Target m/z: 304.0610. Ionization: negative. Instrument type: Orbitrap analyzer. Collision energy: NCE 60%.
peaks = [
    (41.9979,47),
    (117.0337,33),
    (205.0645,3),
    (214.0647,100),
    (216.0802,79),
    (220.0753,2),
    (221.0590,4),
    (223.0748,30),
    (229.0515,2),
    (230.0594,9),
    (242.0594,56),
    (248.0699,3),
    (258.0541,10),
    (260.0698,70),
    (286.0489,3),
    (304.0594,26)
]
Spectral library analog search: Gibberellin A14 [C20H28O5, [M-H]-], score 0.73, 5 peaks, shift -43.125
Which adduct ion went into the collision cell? [M-H]-
Give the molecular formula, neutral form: C18H11NO4
Assign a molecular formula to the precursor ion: C18H10NO4-
Main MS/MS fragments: 260.0698 C17H10NO2-, 216.0802 C16H10N-, 214.0647 C16H8N-
Which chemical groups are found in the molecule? imide; phenol; benzene ring
Inferred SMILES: O=C1NC(=O)c2c(O)c(-c3ccccc3)c(O)c3cccc1c23
